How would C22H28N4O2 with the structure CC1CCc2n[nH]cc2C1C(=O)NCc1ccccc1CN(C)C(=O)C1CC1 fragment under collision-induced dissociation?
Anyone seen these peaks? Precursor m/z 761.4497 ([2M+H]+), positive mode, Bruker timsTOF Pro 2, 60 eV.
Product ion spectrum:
120.0814 (573)
134.0973 (576)
135.0921 (910)
202.1228 (326)
219.1505 (334)
282.1609 (1000)
313.2031 (278)
381.2297 (234)
